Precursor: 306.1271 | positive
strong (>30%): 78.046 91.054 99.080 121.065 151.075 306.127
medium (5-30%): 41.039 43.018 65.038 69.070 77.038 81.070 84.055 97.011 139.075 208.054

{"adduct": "[M+H]+", "candidate_formulas": "C15H19N3O2S (+0.1 ppm), C8H19N9S2 (-2.2 ppm), C10H20ClN7S (+2.9 ppm), C12H17F2N3O4 (+3.6 ppm), C12H20FN3O3S (-3.7 ppm); 20 CHNOPSFCl formulas within 5 ppm", "formula": "C15H19N3O2S", "fragments": "208.054 C9H10N3OS+; 99.080 C6H11O+; 97.011 C5H5S+; 69.070 C5H9+; 65.038 C5H5+", "rdbe": "8", "groups": "amide, thiophene, pyrazole", "smiles": "O=C(Cc1cccs1)Nc1cnn(CC2CCOCC2)c1", "instrument": "Orbitrap ID-X, MSn scans merged into one pseudo-MS2", "collision_energy": "merged NCE 20/30/40/60"}
